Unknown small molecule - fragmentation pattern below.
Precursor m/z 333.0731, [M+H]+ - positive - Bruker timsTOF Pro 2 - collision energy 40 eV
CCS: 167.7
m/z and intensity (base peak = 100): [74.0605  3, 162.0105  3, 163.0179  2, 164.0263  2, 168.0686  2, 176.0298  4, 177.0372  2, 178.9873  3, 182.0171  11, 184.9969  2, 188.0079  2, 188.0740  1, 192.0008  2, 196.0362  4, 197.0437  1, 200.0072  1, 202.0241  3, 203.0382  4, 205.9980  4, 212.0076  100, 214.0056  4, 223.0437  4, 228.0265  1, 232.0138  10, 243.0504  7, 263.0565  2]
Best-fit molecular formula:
C13H12ClF3N4O
Candidate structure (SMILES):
CC(=O)N(C)Cc1cn(-c2ccc(Cl)cc2C(F)(F)F)nn1
Which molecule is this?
N-({1-[4-chloro-2-(trifluoromethyl)phenyl]-1H-1,2,3-triazol-4-yl}methyl)-N-methylacetamide
